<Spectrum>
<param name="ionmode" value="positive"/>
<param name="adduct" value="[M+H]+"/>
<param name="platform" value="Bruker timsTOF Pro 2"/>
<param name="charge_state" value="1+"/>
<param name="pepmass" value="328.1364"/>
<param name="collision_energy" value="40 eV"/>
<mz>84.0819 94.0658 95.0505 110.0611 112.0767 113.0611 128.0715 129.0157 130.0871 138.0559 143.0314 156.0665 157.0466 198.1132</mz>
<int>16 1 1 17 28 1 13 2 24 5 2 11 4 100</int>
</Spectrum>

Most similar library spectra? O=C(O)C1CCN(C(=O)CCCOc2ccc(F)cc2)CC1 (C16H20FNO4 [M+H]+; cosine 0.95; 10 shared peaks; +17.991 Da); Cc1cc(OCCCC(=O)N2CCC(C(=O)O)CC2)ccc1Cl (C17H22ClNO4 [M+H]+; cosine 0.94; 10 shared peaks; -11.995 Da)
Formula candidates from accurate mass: C16H19F2NO4 (+2.8 ppm), C11H20ClF2N5O2 (+5.4 ppm), C11H22FN3O5S (+8.3 ppm); 46 CHNOPSFCl formulas within 10 ppm
So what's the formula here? C16H19F2NO4
Which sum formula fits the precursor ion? C16H20F2NO4+
Putative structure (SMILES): O=C(O)C1CCN(C(=O)CCCOc2ccc(F)cc2F)CC1
Title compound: 1-[4-(2,4-difluorophenoxy)butanoyl]piperidine-4-carboxylic acid
